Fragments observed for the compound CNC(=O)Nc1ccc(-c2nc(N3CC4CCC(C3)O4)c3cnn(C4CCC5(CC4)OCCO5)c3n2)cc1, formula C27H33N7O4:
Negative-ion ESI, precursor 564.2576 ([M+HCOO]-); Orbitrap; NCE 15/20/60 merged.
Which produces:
low (up to 5%):
84.009,117.046 [C7H5N2-],564.256
mid (5 to 30%):
44.998 [CHO2-],320.138,321.146
high (over 30%):
461.229 [C25H29N6O3-],518.250 [C27H32N7O4-]
